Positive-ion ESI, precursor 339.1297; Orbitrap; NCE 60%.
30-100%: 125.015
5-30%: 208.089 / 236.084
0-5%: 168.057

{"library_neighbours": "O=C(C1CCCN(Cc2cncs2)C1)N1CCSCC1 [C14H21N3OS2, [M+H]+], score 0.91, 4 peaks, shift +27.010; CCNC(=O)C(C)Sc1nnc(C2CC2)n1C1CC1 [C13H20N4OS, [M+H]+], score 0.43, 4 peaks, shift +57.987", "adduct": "[M+H]+", "neutral_mass": "338.1220", "formula": "C17H23ClN2OS", "smiles": "O=C(C1CCCN(Cc2ccccc2Cl)C1)N1CCSCC1"}
